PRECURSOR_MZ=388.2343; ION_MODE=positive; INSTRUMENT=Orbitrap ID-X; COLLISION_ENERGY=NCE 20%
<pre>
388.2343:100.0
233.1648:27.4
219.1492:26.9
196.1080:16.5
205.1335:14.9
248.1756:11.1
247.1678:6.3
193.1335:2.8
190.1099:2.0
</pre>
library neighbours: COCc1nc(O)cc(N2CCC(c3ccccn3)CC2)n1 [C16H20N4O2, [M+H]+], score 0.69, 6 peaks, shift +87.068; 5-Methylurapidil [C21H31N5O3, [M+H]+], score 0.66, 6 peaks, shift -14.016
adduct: [M+H]+
candidate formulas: C20H29N5O3 (0.0 ppm), C19H33NO7 (+3.4 ppm), C17H35F2NO4S (+4.0 ppm), C18H34N3O4P (-4.3 ppm), C19H34ClN3O3 (-4.8 ppm); 23 CHNOPSFCl formulas within 5 ppm
formula: C20H29N5O3
precursor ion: C20H30N5O3+
fragments: 233.1648 C14H21N2O+, 219.1492 C13H19N2O+, 196.1080 C9H14N3O2+
smiles: COc1ccccc1N1CCN(CCCNc2cc(=O)n(C)c(=O)n2C)CC1
name: urapidil
